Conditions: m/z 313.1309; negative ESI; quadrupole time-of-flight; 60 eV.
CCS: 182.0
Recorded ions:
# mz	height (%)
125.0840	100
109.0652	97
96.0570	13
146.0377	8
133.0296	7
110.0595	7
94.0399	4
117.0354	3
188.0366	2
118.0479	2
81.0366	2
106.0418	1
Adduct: [M-H]-
Neutral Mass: 314.1379
Precursor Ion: C16H17N4O3-
Fragments: 133.0296 C8H5O2-, 125.0840 C5H9N4-, 117.0354 C8H5O-, 96.0570 C4H6N3-, 94.0399 C4H4N3-
Formula: C16H18N4O3
Rdbe: 10
Groups: amide; methoxy; benzene ring; furan
Smiles: CCc1nc(CNC(=O)Cc2coc3cc(OC)ccc23)n[nH]1
